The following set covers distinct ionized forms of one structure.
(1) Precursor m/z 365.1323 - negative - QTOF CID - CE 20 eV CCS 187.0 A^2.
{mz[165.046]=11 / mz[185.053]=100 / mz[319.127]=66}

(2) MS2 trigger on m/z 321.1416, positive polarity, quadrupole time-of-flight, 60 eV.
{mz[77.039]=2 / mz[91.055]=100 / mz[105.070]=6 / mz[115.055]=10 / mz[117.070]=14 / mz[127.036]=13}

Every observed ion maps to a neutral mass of 320.1341 from 365.1323 as [M+HCOO]-; 320.1343 from 321.1416 as [M+H]+.
{"formula": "C17H18F2N2O2", "fragments": "from the [M+H]+ precursor, 127.036 C7H5F2+, 117.070 C9H9+, 115.055 C9H7+, 105.070 C8H9+, 91.055 C7H7+", "smiles": "O=C(NCc1cc(F)ccc1F)NC(CO)Cc1ccccc1"}
